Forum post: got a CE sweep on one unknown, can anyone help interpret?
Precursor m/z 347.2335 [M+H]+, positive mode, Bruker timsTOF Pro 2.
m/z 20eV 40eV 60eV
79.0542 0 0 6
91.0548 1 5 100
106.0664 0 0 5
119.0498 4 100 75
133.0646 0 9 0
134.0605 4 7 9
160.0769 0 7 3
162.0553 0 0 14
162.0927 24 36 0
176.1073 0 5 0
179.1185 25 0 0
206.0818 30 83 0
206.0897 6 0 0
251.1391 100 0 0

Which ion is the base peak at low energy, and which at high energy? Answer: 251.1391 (C13H19N2O3+) and 91.0548 (C7H7+), respectively.
FRAGMENTS: 251.1391 C13H19N2O3+; 206.0818 C11H12NO3+; 179.1185 C10H15N2O+; 162.0927 C10H12NO+; 162.0553 C9H8NO2+; 119.0498 C8H7O+; 91.0548 C7H7+
FORMULA: C20H30N2O3
NAME: 3-{[2-(cycloheptyloxy)propanamido]methyl}-N,N-dimethylbenzamide
SMILES: CC(OC1CCCCCC1)C(=O)NCc1cccc(C(=O)N(C)C)c1
